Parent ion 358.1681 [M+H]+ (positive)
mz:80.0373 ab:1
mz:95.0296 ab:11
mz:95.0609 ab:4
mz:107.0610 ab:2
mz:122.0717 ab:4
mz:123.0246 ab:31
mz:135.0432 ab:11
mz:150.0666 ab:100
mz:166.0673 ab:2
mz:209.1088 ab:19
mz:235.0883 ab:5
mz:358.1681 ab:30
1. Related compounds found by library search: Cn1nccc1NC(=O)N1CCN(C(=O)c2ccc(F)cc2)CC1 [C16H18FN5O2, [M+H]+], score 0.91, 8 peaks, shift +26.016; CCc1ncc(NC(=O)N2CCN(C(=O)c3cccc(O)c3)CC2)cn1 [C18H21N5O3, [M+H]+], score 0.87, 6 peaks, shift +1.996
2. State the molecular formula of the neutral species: C18H20FN5O2
3. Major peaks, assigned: 235.0883 C12H12FN2O2+, 209.1088 C11H14FN2O+, 150.0666 C7H8N3O+, 123.0246 C7H4FO+, 95.0296 C6H4F+
4. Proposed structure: CCc1ncc(NC(=O)N2CCN(C(=O)c3cccc(F)c3)CC2)cn1
5. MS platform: Bruker timsTOF Pro 2
6. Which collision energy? 20/40/60 eV combined
7. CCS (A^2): 182.2
